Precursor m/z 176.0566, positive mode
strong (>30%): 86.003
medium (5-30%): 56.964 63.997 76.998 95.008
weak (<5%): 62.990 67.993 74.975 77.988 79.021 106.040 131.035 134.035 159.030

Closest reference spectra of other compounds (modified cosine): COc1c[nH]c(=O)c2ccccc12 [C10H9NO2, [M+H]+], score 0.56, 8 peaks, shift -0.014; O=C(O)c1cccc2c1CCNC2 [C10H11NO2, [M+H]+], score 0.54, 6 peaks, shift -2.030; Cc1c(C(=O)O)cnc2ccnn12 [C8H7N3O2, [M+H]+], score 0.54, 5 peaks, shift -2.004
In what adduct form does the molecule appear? [M+H]+
Which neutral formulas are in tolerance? C7H5N5O (-0.5 ppm), C7H13NS2 (+2.2 ppm)
Elemental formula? C7H5N5O
Ion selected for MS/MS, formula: C7H6N5O+
Instrument: Orbitrap ID-X
Which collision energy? NCE 60%
